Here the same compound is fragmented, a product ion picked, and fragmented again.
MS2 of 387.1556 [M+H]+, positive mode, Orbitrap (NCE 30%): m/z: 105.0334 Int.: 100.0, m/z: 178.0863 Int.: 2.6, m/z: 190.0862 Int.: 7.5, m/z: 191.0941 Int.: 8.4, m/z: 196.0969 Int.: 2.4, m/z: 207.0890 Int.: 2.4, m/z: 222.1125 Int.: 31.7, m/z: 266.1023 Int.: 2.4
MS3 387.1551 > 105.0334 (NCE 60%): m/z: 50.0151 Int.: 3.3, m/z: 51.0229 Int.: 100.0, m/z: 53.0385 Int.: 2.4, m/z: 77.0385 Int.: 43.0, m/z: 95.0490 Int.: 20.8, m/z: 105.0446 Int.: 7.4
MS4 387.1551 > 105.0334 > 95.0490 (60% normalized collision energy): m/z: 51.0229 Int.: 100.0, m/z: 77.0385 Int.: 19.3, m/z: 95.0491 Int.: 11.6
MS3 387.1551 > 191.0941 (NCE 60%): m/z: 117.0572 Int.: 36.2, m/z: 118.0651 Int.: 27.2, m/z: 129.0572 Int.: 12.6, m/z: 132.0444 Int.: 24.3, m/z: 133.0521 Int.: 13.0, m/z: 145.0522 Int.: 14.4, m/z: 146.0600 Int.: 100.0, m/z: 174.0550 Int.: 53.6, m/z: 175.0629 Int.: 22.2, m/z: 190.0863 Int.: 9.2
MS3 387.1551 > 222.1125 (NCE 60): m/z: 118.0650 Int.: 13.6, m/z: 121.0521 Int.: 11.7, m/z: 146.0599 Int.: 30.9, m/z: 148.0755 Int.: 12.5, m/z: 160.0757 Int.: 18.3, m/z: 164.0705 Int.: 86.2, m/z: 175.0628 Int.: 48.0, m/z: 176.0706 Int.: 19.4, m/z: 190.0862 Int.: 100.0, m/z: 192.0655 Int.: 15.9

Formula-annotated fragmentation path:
C20H23N2O6+ -(C13H18N2O5)-> C7H5O+
C20H23N2O6+ -(C9H10NO4)-> C11H13NO2+
C20H23N2O6+ -(C8H7NO3)-> C12H16NO3+
1. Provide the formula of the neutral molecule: C20H22N2O6
2. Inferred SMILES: COc1cc(N2CC(CNC(=O)c3ccccc3)OC2=O)cc(OC)c1OC
